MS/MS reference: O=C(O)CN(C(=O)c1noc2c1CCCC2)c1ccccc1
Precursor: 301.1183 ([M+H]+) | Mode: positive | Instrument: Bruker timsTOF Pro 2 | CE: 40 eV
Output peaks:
peakList:
- mz: 150.0553
  int: 999
  assignment: "C8H8NO2+"
- mz: 106.0655
  int: 464
  assignment: "C7H8N+"
- mz: 132.0446
  int: 220
  assignment: "C8H6NO+"
- mz: 77.0389
  int: 170
  assignment: "C6H5+"
- mz: 124.0761
  int: 133
  assignment: "C7H10NO+"
- mz: 178.0504
  int: 120
  assignment: "C9H8NO3+"
- mz: 79.0545
  int: 105
  assignment: "C6H7+"
- mz: 122.0604
  int: 98
  assignment: "C7H8NO+"
- mz: 94.0652
  int: 72
  assignment: "C6H8N+"
- mz: 96.0812
  int: 49
  assignment: "C6H10N+"
- mz: 104.0495
  int: 47
  assignment: "C7H6N+"
- mz: 67.0548
  int: 46
- mz: 134.0598
  int: 46
  assignment: "C8H8NO+"
- mz: 80.0134
  int: 40
  assignment: "C4H2NO+"
- mz: 82.0654
  int: 30
  assignment: "C5H8N+"
- mz: 82.0289
  int: 28
  assignment: "C4H4NO+"
